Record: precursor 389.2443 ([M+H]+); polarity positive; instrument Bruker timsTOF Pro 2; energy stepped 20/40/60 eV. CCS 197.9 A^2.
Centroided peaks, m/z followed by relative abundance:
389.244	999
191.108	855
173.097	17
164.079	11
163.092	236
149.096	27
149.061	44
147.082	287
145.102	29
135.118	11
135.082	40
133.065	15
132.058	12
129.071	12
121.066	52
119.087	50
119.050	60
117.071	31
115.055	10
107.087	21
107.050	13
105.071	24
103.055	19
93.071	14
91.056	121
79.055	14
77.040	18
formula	C22H32N2O4
smiles	CCOc1cc2c(cc1CN1CCC(C(=O)N3CCOCC3)CC1)OC(C)C2
